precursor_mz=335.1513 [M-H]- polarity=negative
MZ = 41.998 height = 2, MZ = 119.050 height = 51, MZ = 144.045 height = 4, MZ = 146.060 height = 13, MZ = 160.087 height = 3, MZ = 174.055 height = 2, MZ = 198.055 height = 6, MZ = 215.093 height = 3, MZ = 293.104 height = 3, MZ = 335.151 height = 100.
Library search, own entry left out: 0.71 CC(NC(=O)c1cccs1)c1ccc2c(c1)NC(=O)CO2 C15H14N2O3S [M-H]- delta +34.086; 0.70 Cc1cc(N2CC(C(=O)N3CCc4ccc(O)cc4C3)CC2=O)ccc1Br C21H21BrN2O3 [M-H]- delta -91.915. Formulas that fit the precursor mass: C19H20N4O2 (-0.1 ppm), C12H25F4N2O2P (-1.2 ppm), C16H29FO2S2 (-2.2 ppm), C12H20N10S (-2.2 ppm); 22 CHNOPSFCl formulas within 5 ppm. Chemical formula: C19H20N4O2. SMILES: CC(C)n1ncc2cc(C(=O)N3CCc4ccc(O)cc4C3)cnc21. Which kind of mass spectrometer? Orbitrap ID-X. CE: stepped or merged NCE 20/45/60.
